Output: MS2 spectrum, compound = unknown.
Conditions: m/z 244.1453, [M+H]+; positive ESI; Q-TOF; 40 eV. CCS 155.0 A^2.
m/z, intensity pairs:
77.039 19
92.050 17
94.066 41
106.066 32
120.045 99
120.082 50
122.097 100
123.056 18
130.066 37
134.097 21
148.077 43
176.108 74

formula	C14H17N3O
groups	amide; benzene ring; pyrazole
smiles	c1(N(CC)C(=O)CCn2cccn2)ccccc1
